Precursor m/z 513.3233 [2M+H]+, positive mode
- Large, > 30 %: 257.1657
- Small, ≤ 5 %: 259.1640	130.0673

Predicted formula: C16H20N2O. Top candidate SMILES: C=CC(C)(C)CC(=O)Nc1c(C)[nH]c2ccccc12. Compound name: 3,3-dimethyl-N-(2-methyl-1H-indol-3-yl)pent-4-enamide. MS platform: Bruker timsTOF Pro 2. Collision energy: 20 eV. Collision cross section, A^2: 222.2.
